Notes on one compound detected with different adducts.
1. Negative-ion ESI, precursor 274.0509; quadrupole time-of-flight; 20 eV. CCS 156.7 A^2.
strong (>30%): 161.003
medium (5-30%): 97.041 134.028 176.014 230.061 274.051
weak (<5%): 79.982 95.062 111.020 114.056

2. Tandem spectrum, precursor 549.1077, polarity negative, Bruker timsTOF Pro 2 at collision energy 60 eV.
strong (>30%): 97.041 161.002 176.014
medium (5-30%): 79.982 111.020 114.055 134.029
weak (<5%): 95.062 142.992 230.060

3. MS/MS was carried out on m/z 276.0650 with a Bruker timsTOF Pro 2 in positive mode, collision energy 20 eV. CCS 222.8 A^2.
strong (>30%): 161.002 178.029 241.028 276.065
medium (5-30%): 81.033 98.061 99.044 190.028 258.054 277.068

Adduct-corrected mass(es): 275.0582 from 274.0509 as [M-H]-; 275.0575 from 549.1077 as [2M-H]-; 275.0577 from 276.0650 as [M+H]+.
- Elemental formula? C9H13N3O5S
- What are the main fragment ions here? from the [M+H]+ precursor, 258.054 C9H12N3O4S+; 241.028 C9H9N2O4S+; 178.029 C4H8N3O3S+; 161.002 C4H5N2O3S+; 99.044 C5H7O2+
- Please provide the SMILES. Cc1onc(N)c1S(=O)(=O)NC1CC(C(=O)O)C1
